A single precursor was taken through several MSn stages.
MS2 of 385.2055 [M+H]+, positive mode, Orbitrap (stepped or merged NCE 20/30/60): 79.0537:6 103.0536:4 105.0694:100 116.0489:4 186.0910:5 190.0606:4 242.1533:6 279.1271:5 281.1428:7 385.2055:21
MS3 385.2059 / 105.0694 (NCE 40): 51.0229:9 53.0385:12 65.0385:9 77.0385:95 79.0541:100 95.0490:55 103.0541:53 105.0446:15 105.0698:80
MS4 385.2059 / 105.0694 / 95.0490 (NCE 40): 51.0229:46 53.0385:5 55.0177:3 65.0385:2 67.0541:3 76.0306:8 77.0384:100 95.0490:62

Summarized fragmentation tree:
C21H29N4OS+, minus C13H20N4OS gives C8H9+
FORMULA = C21H28N4OS
SMILES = Cc1ccc(CN(Cc2cc(=O)n3nc(C(C)C)sc3n2)CC(C)C)cc1
